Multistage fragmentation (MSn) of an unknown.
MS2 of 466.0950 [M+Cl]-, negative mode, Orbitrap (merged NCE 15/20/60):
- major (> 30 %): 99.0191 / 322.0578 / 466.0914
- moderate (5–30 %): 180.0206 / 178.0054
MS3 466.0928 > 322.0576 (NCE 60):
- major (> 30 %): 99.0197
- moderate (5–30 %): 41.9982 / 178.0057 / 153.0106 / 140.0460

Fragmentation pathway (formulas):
C21H22Cl2N3O5- -(C7H9ClO)-> C14H13ClN3O4-
{"formula": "C21H22ClN3O5", "smiles": "O=C(CNC(=O)OCc1ccccc1)NCCN1Cc2cc(Cl)ccc2OCC1=O"}
